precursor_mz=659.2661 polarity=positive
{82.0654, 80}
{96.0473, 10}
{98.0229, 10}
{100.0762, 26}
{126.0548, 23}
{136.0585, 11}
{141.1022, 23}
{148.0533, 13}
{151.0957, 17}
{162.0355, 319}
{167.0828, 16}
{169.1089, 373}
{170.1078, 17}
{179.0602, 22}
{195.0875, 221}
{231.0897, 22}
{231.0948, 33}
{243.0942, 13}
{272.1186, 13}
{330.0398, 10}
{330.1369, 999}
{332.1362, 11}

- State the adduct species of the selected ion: [2M+H]+
- what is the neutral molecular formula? C16H16FN5O2
- Best-matching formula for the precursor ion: C32H33F2N10O4+
- Resolved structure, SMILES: O=C(c1cc2c(F)cccc2[nH]1)N1CCC(O)(Cn2ccnn2)C1
- Which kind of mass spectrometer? Bruker timsTOF Pro 2
- Which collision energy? 40 eV
- Collision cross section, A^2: 233.2
